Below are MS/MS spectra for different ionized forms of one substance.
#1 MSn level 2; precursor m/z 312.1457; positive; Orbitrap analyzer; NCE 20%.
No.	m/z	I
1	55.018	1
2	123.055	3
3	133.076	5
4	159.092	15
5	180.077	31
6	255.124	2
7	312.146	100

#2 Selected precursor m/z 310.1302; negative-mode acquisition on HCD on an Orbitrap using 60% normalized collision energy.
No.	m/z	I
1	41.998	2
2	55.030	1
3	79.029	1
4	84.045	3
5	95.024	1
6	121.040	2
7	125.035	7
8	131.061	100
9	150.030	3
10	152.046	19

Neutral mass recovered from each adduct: 311.1384 from 312.1457 as [M+H]+, 311.1375 from 310.1302 as [M-H]-.
Question: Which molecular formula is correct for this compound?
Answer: C16H17N5O2
Question: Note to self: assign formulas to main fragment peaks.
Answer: from the [M+H]+ precursor, 180.077 C8H10N3O2+, 159.092 C10H11N2+, 133.076 C8H9N2+
Question: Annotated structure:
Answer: Cc1nc2ccccc2n1C1CN(c2cc(=O)n(C)c(=O)[nH]2)C1
